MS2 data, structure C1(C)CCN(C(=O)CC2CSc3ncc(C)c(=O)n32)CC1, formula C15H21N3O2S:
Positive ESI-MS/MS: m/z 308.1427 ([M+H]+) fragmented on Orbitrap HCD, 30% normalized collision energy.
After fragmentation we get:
Intense (over 30%): m/z 166.1227; 209.0381
Moderate (5 to 30%): m/z 100.1120; 141.0698; 181.0431; 308.1432
Faint (up to 5%): m/z 155.0854
